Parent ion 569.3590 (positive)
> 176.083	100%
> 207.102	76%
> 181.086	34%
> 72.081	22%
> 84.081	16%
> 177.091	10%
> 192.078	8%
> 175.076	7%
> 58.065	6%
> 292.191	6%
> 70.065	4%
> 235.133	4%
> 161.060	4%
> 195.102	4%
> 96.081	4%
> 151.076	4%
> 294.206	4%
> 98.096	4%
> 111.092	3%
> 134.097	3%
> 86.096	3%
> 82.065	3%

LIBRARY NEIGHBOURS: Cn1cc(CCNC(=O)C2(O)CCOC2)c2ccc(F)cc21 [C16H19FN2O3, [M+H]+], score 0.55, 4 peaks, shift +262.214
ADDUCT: [M+H]+
FORMULA: C33H48N2O6
FRAGMENTS: 207.102 C12H15O3+, 181.086 C10H13O3+, 176.083 C11H12O2+, 84.081 C5H10N+, 72.081 C4H10N+
RDBE: 11
SMILES: COc1cc(C=CCCCN2CCCN(CCCC=Cc3cc(OC)c(OC)c(OC)c3)CC2)cc(OC)c1OC
INSTRUMENT: Orbitrap ID-X
COLLISION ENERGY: NCE 45%
